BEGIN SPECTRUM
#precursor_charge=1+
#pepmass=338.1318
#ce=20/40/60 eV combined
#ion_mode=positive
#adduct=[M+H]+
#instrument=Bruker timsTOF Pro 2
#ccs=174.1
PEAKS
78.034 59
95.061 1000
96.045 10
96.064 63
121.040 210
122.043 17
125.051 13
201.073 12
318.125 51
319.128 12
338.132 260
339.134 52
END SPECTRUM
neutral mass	337.1238
precursor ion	C16H18F2N3O3+
fragments	318.125 C16H17FN3O3+, 121.040 C6H5N2O+, 95.061 C5H7N2+, 78.034 C5H4N+
neutral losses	FH (hydrogen fluoride) to 318.125
formula	C16H17F2N3O3
rdbe	9
groups	methoxy, urea, benzene ring, pyridine
smiles	COc1ccc(CCNC(=O)Nc2ccncc2)cc1OC(F)F
